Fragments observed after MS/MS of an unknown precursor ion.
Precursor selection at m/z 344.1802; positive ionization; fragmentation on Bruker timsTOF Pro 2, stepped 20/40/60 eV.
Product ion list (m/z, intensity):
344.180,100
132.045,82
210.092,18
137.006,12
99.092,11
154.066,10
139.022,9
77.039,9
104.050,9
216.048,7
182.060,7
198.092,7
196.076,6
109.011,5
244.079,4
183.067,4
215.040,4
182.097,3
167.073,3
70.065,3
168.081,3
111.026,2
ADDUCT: [M+H]+
NEUTRAL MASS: 343.1718
PRECURSOR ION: C19H26N3OS+
FRAGMENTS: 216.048 C12H10NOS+; 154.066 C11H8N+; 139.022 C7H7OS+; 137.006 C7H5OS+; 132.045 C8H6NO+; 104.050 C7H6N+; 99.092 C5H11N2+; 77.039 C6H5+
DIAGNOSTIC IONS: 77.039 = phenyl
FORMULA: C19H25N3OS
RDBE: 9
SMILES: CCc1ccsc1C(=O)Nc1cccc(CN2CCN(C)CC2)c1
